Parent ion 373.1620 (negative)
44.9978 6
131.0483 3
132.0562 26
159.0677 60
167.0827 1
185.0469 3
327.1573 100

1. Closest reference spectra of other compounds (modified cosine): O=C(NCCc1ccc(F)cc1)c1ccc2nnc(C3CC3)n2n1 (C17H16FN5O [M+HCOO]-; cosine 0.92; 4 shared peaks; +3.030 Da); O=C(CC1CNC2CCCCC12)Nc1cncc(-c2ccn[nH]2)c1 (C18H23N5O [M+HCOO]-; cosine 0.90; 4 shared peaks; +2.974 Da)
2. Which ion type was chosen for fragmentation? [M+HCOO]-
3. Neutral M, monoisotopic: 328.1648
4. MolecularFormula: C16H20N6O2
5. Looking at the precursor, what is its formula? C17H21N6O4-
6. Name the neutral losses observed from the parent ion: CH2O2 (formic acid from the adduct) to 327.1573
7. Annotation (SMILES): CN1CC(CCNC(=O)Nc2cnn(-c3ccncc3)c2)CC1=O
8. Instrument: Orbitrap ID-X
9. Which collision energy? NCE 15/20/60 merged
